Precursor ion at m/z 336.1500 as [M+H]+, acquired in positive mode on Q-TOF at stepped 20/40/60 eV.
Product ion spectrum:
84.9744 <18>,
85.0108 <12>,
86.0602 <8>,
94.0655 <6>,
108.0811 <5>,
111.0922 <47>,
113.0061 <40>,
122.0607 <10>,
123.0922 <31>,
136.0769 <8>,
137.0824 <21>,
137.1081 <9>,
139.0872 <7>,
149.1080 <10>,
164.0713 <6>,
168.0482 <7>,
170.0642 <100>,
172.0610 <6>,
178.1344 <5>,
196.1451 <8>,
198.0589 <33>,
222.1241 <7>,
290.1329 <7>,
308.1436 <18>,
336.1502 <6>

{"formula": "C15H21N5O2S", "smiles": "c1(C)c(C2OCCC2NC(=O)c2snnc2CC)c(C)nn1C"}
